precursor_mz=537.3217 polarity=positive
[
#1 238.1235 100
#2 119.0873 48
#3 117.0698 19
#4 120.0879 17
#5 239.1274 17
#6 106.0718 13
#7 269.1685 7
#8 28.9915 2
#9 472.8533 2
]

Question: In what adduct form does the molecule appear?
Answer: [2M+H]+
Question: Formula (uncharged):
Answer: C17H20N2O
Question: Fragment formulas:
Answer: 269.1685 C17H21N2O+, 238.1235 C16H16NO+, 119.0873 C9H11+, 117.0698 C9H9+
Question: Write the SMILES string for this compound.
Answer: Cc1cc(CNc2ccc(C(=O)NC)cc2)ccc1C
Question: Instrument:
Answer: Bruker timsTOF Pro 2
Question: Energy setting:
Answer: 60 eV
Question: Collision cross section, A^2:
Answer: 224.5
